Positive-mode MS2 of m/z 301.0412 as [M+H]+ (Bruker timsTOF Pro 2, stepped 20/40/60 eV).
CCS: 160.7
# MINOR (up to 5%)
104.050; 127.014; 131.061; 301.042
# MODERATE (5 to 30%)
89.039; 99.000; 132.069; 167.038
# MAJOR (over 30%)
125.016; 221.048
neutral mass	300.0335
precursor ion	C12H14ClN2O3S+
formula	C12H13ClN2O3S
smiles	CS(=O)(=O)CCc1nc(Cc2ccccc2Cl)no1
name	3-[(2-chlorophenyl)methyl]-5-(2-methanesulfonylethyl)-1,2,4-oxadiazole
